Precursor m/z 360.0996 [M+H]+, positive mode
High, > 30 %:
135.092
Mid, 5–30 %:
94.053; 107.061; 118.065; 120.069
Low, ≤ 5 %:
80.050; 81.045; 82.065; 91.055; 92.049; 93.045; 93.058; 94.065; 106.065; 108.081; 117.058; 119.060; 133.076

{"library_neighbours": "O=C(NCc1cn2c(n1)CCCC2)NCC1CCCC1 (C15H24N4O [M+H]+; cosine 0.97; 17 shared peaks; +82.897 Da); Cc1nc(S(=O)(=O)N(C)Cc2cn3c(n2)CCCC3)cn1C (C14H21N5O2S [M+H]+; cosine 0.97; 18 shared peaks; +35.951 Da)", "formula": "C15H16F3N3O2S", "smiles": "CN(Cc1cn2c(n1)CCCC2)S(=O)(=O)c1ccc(F)c(F)c1F", "instrument": "Bruker timsTOF Pro 2", "collision_energy": "60 eV", "ccs": "177.7"}
